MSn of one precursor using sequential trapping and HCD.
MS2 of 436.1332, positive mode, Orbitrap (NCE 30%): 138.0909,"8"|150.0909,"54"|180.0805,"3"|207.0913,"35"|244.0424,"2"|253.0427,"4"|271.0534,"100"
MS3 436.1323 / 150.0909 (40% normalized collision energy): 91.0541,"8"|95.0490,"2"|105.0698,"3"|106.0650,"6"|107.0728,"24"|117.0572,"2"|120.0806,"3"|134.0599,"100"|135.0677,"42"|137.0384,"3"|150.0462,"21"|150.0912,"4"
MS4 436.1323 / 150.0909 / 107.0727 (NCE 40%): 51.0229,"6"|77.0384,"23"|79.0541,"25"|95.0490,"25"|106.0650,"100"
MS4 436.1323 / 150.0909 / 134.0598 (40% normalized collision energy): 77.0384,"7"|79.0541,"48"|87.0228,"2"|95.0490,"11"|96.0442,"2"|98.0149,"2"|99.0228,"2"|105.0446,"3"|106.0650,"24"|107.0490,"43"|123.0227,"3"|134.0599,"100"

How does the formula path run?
C23H22N3O4S+, minus C14H10N2O3S gives C9H12NO+, minus C2H3O gives C7H9N+
C23H22N3O4S+, minus C14H10N2O3S gives C9H12NO+, minus CH4 gives C8H8NO+
- Adduct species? [M+H]+
- what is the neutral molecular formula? C23H21N3O4S
- Give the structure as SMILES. COc1ccc(C)cc1NC(=O)CN1N=C(c2ccccc2)c2ccccc2S1(=O)=O
